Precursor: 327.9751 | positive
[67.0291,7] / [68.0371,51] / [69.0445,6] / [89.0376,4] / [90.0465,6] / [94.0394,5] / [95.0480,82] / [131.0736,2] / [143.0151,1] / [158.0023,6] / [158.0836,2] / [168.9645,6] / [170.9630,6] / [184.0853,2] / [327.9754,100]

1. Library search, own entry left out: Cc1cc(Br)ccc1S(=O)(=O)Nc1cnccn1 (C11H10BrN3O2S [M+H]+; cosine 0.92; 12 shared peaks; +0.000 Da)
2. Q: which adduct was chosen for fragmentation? [M+H]+
3. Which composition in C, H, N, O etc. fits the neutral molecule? C11H10BrN3O2S
4. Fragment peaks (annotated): 168.9645 C7H6Br+, 158.0023 C4H4N3O2S+, 94.0394 C4H4N3+, 90.0465 C7H6+, 89.0376 C7H5+
5. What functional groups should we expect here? sulfonamide, benzene ring, aryl bromide
6. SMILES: Cc1c(Br)cccc1S(=O)(=O)Nc1cnccn1
7. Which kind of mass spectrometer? Bruker timsTOF Pro 2
8. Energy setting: stepped 20/40/60 eV
9. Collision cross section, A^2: 166.2
